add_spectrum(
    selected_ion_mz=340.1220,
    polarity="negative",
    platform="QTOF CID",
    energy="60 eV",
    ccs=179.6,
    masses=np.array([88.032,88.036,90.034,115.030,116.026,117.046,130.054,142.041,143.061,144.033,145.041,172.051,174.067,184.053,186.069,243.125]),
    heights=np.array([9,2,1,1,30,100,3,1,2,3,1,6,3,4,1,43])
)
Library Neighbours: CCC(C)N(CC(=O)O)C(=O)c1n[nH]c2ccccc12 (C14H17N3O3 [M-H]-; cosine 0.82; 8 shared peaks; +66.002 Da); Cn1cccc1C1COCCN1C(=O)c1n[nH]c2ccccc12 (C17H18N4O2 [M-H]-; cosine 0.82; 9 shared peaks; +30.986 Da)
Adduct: [M-H]-
Neutral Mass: 341.1310
Formula: C17H19N5OS
Groups: amide; tertiary amine; benzene ring; pyrazole; thiazole
Smiles: O=C(c1n[nH]c2ccccc12)N1CCCN(Cc2cscn2)CC1
